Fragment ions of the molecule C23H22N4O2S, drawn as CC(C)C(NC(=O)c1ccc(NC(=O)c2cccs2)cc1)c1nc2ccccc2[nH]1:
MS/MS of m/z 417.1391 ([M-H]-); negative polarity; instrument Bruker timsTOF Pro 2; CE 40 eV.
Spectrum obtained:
+++ (above 30% of base peak): m/z 82.997, 161.036, 171.093, 188.120, 202.033, 245.039, 333.137
++ (5-30%): m/z 117.046, 143.026, 144.057, 189.104, 201.025, 227.028, 417.139
+ (below 5%): m/z 186.103
CCS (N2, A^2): 216.0
